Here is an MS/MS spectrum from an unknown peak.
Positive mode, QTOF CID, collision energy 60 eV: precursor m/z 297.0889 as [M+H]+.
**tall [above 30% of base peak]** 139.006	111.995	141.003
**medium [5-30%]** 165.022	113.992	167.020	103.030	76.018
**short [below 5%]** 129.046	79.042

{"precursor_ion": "C16H14ClN4+", "formula": "C16H13ClN4", "smiles": "N#Cc1ccc(CNCc2cn3cc(Cl)ccc3n2)cc1"}
